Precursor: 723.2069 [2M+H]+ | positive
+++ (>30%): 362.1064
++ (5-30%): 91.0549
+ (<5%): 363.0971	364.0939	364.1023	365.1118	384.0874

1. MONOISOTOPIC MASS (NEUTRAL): 361.0984
2. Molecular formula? C18H19NO5S
3. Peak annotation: 362.1064 C18H20NO5S+; 91.0549 C7H7+
4. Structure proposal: CCS(=O)(=O)c1ccc(C(=O)N(CC(=O)O)Cc2ccccc2)cc1
5. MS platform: Bruker timsTOF Pro 2
6. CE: 20 eV
7. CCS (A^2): 263.9
